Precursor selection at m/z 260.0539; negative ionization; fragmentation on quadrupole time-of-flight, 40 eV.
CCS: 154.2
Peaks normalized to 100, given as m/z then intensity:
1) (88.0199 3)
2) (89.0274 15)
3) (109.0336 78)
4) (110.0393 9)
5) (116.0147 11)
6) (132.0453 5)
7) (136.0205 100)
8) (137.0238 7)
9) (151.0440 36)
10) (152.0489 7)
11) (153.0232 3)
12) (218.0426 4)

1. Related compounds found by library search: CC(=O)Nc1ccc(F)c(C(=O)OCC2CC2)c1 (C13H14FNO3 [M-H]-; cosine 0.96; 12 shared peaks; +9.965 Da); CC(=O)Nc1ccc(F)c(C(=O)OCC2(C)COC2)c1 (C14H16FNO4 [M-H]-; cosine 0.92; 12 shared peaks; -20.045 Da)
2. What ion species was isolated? [M-H]-
3. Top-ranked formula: C11H10F3NO3
4. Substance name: 2,2-difluoroethyl 5-acetamido-2-fluorobenzoate
5. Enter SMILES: CC(=O)Nc1ccc(F)c(C(=O)OCC(F)F)c1
